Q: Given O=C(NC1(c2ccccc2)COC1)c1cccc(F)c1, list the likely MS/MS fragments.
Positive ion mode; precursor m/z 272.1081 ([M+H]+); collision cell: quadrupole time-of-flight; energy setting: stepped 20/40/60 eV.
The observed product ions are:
{74.016, 4} {75.024, 7} {77.040, 6} {79.055, 3} {91.055, 4} {95.030, 58}(C6H4F+) {103.055, 6} {105.071, 10} {115.055, 6} {122.041, 8}(C7H5FN+) {123.025, 100}(C7H4FO+) {133.066, 10} {140.052, 4}(C7H7FNO+) {254.098, 8}(C16H13FNO+) {272.109, 35}(C16H15FNO2+)
